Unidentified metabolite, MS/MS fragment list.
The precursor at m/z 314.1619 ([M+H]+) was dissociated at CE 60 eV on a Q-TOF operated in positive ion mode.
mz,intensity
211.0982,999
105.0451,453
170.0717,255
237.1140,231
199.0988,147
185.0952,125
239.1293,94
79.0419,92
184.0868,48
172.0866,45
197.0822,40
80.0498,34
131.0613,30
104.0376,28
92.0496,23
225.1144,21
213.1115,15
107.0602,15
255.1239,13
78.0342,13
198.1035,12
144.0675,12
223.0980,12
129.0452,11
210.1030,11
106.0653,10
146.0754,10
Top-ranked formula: C16H19N5O2. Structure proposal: COC1CC(C(N)=O)N(c2cc(C)nc(-c3ccncc3)n2)C1.
